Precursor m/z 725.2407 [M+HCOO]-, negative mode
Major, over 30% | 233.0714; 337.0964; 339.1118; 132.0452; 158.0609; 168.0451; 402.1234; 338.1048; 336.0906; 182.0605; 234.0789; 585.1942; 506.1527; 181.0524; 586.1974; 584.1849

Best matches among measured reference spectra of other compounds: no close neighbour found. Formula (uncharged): C44H32N4O4. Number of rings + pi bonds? 31. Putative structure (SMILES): Oc1cccc(-c2c3nc(c(-c4cccc(O)c4)c4ccc([nH]4)c(-c4cccc(O)c4)c4nc(c(-c5cccc(O)c5)c5ccc2[nH]5)CC4)C=C3)c1. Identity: Temoporfin. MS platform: Orbitrap ID-X. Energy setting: NCE 60%.
